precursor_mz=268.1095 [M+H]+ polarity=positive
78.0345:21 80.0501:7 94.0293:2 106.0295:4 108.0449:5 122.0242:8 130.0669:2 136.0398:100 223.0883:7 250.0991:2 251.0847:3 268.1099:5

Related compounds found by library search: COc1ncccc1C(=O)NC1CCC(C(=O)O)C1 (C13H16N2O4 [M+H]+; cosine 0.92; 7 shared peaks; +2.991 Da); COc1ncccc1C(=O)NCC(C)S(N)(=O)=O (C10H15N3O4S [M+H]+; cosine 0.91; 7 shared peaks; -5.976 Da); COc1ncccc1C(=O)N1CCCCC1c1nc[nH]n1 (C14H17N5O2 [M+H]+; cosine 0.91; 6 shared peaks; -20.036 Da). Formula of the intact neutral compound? C12H14FN3O3. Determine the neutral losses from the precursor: H3N (ammonia) to 251.0847; CH3NO (formamide (or NH3 + CO)) to 223.0883. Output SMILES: FC1CC(C(N)=O)N(C(=O)c2cccnc2OC)C1. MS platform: Bruker timsTOF Pro 2. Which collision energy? 20/40/60 eV combined. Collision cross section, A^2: 155.5.
